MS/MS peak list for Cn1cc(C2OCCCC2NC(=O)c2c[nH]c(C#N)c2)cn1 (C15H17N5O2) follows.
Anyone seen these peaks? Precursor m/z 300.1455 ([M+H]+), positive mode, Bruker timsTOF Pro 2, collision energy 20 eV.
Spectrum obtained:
95.061 ... 5 <C5H7N2+>, 137.072 ... 3 <C7H9N2O+>, 165.103 ... 100 <C9H13N2O+>, 182.130 ... 5 <C9H16N3O+>
